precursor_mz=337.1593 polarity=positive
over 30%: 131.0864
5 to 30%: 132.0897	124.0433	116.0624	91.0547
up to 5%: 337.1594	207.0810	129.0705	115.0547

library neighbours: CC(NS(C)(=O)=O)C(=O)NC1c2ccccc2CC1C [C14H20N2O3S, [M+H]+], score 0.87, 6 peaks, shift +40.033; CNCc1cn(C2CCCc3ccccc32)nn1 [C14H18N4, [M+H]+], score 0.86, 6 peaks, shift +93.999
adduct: [M+H]+
formula: C17H24N2O3S
diagnostic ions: 91.0547 = benzyl/tropylium
groups: sulfone; urea; benzene ring
smiles: CS(=O)(=O)CCNC(=O)N(C1CC1)C1CCCc2ccccc21
instrument: Bruker timsTOF Pro 2
collision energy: stepped 20/40/60 eV
ccs: 175.5
